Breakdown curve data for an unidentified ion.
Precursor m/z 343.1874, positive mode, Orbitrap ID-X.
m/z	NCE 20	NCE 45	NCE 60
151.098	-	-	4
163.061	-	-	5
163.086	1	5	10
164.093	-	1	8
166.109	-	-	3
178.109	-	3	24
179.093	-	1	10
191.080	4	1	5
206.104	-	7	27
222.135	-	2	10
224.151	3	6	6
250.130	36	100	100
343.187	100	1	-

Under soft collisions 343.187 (C17H23N6O2+) leads; under hard collisions 250.130 (C11H16N5O2+) leads.
1. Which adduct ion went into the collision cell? [M+H]+
2. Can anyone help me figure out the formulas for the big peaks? 250.130 C11H16N5O2+, 222.135 C10H16N5O+, 206.104 C9H12N5O+, 179.093 C8H11N4O+, 178.109 C8H12N5+
3. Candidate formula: C17H22N6O2
4. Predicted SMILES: CN(C)c1nc(N2CCOCC2)ncc1NC(=O)Nc1ccccc1
